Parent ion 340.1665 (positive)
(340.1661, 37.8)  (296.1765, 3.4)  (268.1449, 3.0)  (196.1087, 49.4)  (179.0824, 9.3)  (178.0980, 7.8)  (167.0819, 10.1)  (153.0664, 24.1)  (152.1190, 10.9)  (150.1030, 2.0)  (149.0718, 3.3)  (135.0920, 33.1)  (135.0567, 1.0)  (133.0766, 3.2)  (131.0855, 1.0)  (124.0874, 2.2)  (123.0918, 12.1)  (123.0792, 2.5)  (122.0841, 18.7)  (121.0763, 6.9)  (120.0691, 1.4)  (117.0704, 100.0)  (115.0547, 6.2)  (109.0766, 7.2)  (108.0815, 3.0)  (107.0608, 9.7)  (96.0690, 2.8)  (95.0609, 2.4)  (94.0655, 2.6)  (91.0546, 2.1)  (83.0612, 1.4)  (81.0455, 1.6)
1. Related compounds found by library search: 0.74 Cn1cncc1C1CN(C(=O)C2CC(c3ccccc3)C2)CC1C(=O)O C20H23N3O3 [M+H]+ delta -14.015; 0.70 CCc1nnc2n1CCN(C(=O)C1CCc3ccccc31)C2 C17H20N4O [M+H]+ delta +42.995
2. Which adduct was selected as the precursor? [M+H]+
3. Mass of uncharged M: 339.1583
4. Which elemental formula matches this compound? C19H21N3O3
5. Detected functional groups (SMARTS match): carboxylic acid, amide, benzene ring, pyrrolidine, imidazole
6. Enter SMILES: Cn1cncc1C1CN(C(=O)C2CCc3ccccc32)CC1C(=O)O
7. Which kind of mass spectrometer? Bruker timsTOF Pro 2
8. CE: 40 eV
9. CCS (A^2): 178.7
